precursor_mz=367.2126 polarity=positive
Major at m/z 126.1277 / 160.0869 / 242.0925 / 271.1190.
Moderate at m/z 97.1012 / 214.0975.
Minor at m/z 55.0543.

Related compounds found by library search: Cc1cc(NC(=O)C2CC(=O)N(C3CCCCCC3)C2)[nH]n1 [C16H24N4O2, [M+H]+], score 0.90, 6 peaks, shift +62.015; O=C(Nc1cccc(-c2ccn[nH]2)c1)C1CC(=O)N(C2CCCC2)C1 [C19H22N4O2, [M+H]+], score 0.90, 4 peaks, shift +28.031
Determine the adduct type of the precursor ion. [M+H]+
Monoisotopic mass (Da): 366.2056
Candidate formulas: C13H27F5N4O2 (-0.3 ppm), C21H26N4O2 (-0.7 ppm), C18H30ClF3N2 (+1.0 ppm), C18H32F2O3S (+3.6 ppm), C18H27FN4O3 (-3.8 ppm); 20 CHNOPSFCl formulas within 5 ppm
Neutral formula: C21H26N4O2
Looking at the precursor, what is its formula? C21H27N4O2+
Which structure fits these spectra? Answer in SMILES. CC1CCC(N2CC(C(=O)Nc3cn[nH]c3-c3ccccc3)CC2=O)CC1
Instrument: Orbitrap ID-X
Which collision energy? NCE 30
